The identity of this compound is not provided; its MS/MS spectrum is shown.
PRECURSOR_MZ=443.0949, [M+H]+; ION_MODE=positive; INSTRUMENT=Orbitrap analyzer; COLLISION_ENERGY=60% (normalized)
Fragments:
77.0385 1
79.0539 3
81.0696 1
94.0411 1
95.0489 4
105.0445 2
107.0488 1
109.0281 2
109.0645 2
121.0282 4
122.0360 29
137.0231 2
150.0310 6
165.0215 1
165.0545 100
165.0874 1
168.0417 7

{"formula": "C21H19ClN4O3S", "smiles": "COc1cccc(C(=O)N(CCn2cccn2)c2nc3c(Cl)cccc3s2)c1OC"}
